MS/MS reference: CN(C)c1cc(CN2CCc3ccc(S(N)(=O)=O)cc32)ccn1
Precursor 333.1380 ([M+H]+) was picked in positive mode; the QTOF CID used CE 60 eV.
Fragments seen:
**S (>30%)** 93.0575, 107.0734, 121.0764, 136.1002
**M (5-30%)** 80.0496, 91.0418, 92.0494, 94.0652, 104.0497, 105.0576, 106.0653, 119.0611, 123.0922, 133.0766, 134.0843, 135.0913
